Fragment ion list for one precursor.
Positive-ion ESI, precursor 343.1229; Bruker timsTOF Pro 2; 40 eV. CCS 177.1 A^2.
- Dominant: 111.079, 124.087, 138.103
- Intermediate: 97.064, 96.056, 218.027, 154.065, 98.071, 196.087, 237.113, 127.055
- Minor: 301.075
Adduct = [M+H]+
Neutral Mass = 342.1150
Precursor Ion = C17H19N4O2S+
Fragments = 218.027 C11H8NO2S+; 154.065 C11H8N+; 138.103 C7H12N3+; 124.087 C6H10N3+; 96.056 C4H6N3+
Formula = C17H18N4O2S
Rdbe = 11
Groups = aniline nitrogen, sulfonamide, benzene ring
Smiles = CCCn1c(C)nnc1CN1c2cccc3cccc(c23)S1(=O)=O
